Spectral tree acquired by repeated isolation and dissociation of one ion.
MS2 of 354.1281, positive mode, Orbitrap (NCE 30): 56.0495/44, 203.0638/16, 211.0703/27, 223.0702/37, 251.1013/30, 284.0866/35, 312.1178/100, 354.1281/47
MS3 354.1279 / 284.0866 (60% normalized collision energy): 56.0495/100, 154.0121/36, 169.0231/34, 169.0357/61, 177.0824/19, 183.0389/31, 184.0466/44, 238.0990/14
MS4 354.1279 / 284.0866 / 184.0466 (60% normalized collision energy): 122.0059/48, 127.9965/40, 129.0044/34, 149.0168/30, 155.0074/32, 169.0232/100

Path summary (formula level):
C16H21FN3O3S+, minus C4H6O gives C12H15FN3O2S+, minus C4H6NO2 gives C8H9FN2S+
Give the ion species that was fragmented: [M+H]+
Neutral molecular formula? C16H20FN3O3S
Chemotaxonomic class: Thiazinanes / Thiomorpholines
Give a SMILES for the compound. CC(=O)NCC1CN(c2ccc(N3CCSCC3)c(F)c2)C(=O)O1
Name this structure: Sutezolid
